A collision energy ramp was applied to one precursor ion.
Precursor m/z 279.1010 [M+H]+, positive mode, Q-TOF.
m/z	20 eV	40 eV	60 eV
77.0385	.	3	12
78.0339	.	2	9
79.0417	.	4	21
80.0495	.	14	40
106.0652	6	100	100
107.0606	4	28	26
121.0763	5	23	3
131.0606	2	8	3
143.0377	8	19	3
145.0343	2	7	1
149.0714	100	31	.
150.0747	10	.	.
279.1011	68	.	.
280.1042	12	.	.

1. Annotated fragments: 149.0714 C8H9N2O+; 143.0377 C6H8ClN2+; 121.0763 C7H9N2+; 107.0606 C6H7N2+; 80.0495 C5H6N+; 79.0417 C5H5N+; 77.0385 C6H5+
2. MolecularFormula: C13H15ClN4O
3. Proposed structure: Cc1nn(CC(=O)NCc2ccncc2)c(C)c1Cl
